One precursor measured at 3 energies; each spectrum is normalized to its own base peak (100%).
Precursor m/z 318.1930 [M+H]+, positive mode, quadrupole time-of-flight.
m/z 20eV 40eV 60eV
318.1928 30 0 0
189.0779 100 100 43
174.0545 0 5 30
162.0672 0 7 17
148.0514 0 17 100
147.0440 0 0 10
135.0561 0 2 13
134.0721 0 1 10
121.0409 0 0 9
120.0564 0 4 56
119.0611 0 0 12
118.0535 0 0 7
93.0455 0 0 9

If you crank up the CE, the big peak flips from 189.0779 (C9H9N4O+) to 148.0514 (C7H6N3O+).
{"formula": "C16H23N5O2", "smiles": "CC(C)C1CN(C(=O)c2cn(C)nc2-c2cnn(C)c2)CCO1", "name": "1,1'-dimethyl-4-[2-(propan-2-yl)morpholine-4-carbonyl]-1H,1'H-3,4'-bipyrazole"}
